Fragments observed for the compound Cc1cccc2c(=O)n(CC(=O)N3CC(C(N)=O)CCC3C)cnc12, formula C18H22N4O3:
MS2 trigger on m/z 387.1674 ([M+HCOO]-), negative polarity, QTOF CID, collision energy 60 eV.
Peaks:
strong (>30%): 141.1033 159.0562
medium (5-30%): 108.0444
Collision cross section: 196.7
